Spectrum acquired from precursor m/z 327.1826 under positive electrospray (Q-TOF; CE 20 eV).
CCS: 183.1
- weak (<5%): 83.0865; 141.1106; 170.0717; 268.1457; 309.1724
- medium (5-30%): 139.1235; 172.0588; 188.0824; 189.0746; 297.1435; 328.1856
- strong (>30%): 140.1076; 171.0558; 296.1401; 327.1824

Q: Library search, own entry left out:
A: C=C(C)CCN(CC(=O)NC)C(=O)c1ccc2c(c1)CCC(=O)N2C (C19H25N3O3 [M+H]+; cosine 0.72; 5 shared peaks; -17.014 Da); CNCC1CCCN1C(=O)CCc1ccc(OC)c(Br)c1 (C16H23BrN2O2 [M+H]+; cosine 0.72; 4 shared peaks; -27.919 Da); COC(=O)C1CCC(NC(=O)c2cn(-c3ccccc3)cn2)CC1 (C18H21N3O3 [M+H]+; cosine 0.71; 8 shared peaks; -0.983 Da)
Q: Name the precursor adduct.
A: [M+H]+
Q: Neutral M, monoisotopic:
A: 326.1743
Q: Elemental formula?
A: C18H22N4O2
Q: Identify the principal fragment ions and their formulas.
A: 309.1724 C18H21N4O+, 296.1401 C17H18N3O2+, 188.0824 C10H10N3O+, 171.0558 C10H7N2O+, 170.0717 C10H8N3+, 140.1076 C8H14NO+, 139.1235 C8H15N2+
Q: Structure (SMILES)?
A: CNC(=O)C1CCC(NC(=O)c2cn(-c3ccccc3)cn2)CC1
